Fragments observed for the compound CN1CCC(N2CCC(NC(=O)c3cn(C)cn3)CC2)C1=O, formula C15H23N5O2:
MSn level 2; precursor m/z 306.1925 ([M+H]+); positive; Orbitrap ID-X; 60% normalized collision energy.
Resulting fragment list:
[44.0493, 549] "C2H6N+"; [55.0540, 294] "C4H7+"; [56.0493, 148] "C3H6N+"; [58.0649, 873] "C3H8N+"; [59.0489, 64]; [67.0540, 90] "C5H7+"; [68.0492, 118] "C4H6N+"; [70.0648, 155] "C4H8N+"; [82.0648, 135] "C5H8N+"; [83.0726, 218] "C5H9N+"; [84.0805, 48] "C5H10N+"; [98.0597, 85] "C5H8NO+"; [99.0913, 1000] "C5H11N2+"; [108.0553, 179] "C5H6N3+"; [109.0393, 94] "C5H5N2O+"; [110.0961, 721] "C7H12N+"; [112.1116, 80] "C7H14N+"; [127.0499, 477]; [127.0862, 825] "C6H11N2O+"; [178.0973, 60] "C9H12N3O+"
